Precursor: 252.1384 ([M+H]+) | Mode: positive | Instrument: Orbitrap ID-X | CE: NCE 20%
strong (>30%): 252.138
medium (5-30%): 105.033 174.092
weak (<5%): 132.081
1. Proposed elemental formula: C17H17NO
2. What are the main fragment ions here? 174.092 C11H12NO+; 105.033 C7H5O+
3. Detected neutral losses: C6H6 (benzene) to 174.092
4. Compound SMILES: c1(C)ccc(C)cc1NC=CC(=O)c1ccccc1
